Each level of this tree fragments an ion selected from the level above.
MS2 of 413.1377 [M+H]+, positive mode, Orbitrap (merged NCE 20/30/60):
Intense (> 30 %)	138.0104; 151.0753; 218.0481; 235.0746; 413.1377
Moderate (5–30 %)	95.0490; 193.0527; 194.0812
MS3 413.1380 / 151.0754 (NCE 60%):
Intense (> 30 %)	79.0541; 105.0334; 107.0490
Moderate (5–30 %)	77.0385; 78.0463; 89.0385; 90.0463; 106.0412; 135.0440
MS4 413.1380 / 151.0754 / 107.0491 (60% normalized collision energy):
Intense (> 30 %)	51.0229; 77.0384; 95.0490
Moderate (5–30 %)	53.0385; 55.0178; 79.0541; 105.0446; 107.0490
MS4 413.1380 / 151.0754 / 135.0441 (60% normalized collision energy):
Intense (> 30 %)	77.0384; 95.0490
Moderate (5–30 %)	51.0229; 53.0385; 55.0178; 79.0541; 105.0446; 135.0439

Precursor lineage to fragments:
C21H22ClN4O3+, minus C12H11ClN4O gives C9H11O2+, minus C2H4O gives C7H7O+
C21H22ClN4O3+, minus C12H11ClN4O gives C9H11O2+, minus CH4 gives C8H7O2+
Give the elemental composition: C21H21ClN4O3
SMILES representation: COc1ccc(CC(=O)NN=Cc2c(C)nn(-c3ccccc3)c2Cl)cc1OC
